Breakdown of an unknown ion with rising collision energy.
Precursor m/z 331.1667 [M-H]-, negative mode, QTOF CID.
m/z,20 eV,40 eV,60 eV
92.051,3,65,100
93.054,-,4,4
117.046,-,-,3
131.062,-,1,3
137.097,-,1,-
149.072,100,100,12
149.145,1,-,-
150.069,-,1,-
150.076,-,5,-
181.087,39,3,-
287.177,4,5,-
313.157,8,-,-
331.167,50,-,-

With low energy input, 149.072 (C8H9N2O-) is the prominent product ion; with high energy input, 92.051 (C6H6N-) is.
formula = C18H24N2O4
smiles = CNC(=O)c1ccc(NC(=O)CC2(C(=O)O)CCCCCC2)cc1
